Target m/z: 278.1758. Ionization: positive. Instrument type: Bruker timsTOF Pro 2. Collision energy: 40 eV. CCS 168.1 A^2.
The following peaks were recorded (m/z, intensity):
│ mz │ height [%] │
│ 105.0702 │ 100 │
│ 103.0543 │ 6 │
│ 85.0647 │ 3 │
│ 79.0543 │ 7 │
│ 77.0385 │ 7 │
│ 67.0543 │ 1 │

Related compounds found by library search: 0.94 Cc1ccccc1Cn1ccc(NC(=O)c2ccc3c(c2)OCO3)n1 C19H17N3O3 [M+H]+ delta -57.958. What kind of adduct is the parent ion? [M+H]+. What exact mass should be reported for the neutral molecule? 277.1678. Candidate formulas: C16H23NO3 (+2.6 ppm), C14H20FN5 (-6.3 ppm), C10H24N5O2P (+6.4 ppm); 9 CHNOPSFCl formulas within 10 ppm. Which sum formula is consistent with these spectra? C16H23NO3. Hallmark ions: 77.0385 = phenyl. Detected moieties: amide; benzene ring. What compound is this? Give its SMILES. Cc1ccccc1CNC(=O)C(C)OCC1CCCO1.
